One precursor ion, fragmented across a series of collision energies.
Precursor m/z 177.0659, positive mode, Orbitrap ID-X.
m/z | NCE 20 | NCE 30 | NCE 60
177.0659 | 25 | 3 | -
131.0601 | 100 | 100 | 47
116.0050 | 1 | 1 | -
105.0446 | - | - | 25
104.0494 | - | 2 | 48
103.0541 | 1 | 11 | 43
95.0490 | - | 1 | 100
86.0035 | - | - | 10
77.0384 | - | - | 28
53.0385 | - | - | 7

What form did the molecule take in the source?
[M+H]+
What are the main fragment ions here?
131.0601 C8H7N2+; 77.0384 C6H5+
Chemical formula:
C9H8N2O2
Predicted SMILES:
O=C(O)Cn1ncc2ccccc21
